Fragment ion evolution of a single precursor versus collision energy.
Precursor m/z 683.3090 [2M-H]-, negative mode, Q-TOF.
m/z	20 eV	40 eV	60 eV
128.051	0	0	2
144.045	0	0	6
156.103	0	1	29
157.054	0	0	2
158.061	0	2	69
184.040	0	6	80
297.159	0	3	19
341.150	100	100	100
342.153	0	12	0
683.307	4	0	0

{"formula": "C19H22N2O4", "smiles": "O=C(O)CC1CCCN(C(=O)Cn2ccc(=O)c3ccccc32)CC1"}
